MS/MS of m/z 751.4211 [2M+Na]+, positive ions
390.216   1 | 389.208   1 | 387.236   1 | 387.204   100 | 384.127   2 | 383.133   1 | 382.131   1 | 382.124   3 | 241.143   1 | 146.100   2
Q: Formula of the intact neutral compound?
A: C23H28N2O2
Q: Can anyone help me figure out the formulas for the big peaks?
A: 387.204 C23H28N2NaO2+
Q: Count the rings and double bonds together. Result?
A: 11
Q: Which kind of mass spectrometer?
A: Bruker timsTOF Pro 2
Q: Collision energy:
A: 60 eV
Q: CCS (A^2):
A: 273.2
